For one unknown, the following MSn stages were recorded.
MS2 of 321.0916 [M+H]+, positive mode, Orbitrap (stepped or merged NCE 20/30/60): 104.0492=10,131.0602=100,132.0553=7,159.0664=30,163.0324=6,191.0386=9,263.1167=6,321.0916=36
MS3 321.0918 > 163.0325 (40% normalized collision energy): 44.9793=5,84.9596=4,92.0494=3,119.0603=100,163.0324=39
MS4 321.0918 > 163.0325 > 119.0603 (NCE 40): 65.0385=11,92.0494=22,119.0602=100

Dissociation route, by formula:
C16H13N6S+ -(C8H6N4)-> C8H7N2S+ -(CS)-> C7H7N2+
formula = C16H12N6S
smiles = c12ccccc1n1c(SCc3nc4ccccc4[nH]3)n[nH]c1n2
name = 3-[(1H-benzimidazol-2-ylmethyl)sulfanyl]-9H-[1,2,4]triazolo[4,3-a]benzimidazole
